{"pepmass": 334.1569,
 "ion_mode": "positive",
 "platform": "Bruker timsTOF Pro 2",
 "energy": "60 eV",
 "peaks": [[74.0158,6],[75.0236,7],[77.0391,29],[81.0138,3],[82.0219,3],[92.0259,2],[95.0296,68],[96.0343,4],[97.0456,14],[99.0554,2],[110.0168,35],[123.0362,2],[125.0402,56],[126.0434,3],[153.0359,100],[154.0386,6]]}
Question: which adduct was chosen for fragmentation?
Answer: [M+H]+
Question: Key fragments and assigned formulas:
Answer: 153.0359 C8H6FO2+, 125.0402 C7H6FO+, 95.0296 C6H4F+
Question: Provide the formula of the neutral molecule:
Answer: C17H20FN3O3
Question: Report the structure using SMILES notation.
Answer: COc1ccc(C(=O)NC2CCC(Cc3nnc(C)o3)C2)cc1F
